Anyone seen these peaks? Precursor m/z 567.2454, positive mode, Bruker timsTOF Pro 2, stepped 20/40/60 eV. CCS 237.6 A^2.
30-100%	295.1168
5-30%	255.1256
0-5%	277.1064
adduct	[2M+Na]+
formula	C14H16N4O2
fragments	295.1168 C14H16N4NaO2+, 277.1064 C14H14N4NaO+, 255.1256 C14H15N4O+
groups	amide, phenol, benzene ring
smiles	CC1CCN(C(=O)c2ncn(C)n2)c2c(O)cccc21
